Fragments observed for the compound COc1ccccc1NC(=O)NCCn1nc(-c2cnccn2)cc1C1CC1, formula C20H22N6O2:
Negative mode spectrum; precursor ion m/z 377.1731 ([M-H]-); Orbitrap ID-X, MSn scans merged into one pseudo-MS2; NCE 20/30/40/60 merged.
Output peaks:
high [30-100%] at m/z 107.0376 [C6H5NO-] 185.0832 [C10H9N4-].
mid [5-30%] at m/z 122.0607 [C7H8NO-].
low [0-5%] at m/z 65.0144 [C3HN2-] 184.0753 [C10H8N4-].
